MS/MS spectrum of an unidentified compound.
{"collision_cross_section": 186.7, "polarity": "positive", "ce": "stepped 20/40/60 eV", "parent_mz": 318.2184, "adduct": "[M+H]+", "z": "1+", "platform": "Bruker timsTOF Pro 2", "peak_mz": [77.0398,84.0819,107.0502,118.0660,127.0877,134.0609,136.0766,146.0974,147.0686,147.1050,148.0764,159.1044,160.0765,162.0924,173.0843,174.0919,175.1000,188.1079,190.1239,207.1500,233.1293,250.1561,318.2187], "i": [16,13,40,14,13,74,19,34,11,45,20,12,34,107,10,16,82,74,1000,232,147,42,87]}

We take [M+H]+, so the intact neutral weighs 318.2184 - 1.0073 = 317.2111 Da.
Within 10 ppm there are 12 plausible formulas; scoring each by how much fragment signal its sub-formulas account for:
C18H27N3O2 +2.5 ppm, 99%
C13H28ClN7 +5.2 ppm, 92%
C11H24FN9O +7.4 ppm, 76%
Peak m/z 127.0877 is consistent with C6H11N2O+, a subformula of C18H27N3O2 but not of C13H28ClN7.
Final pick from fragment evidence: C18H27N3O2, at +2.5 ppm, RDBE 7.
Identify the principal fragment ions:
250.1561 C13H20N3O2+, loss of C5H8
233.1293 C13H17N2O2+, loss of C5H11N
207.1500 C12H19N2O+, loss of C6H9NO
190.1239 C12H16NO+, loss of C6H12N2O
188.1079 C12H14NO+, loss of C6H14N2O
175.1000 C11H13NO+, loss of C7H15N2O
162.0924 C10H12NO+, loss of C8H16N2O
147.1050 C10H13N+, loss of C8H15N2O2
134.0609 C8H8NO+, loss of C10H20N2O
Structural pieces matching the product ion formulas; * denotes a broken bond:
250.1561 *NC(=O)NC1CCCN(c2cccc(OC)c2)C1
233.1293 *C(=O)NC1CCCN(c2cccc(OC)c2)C1
207.1500 *NC1CCCN(c2cccc(OC)c2)C1
190.1239 *C1CCCN(c2cccc(OC)c2)C1
Best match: CC(C)(C=C)NC(=O)NC1CCCN(c2cccc(OC)c2)C1 [C18H27N3O2]
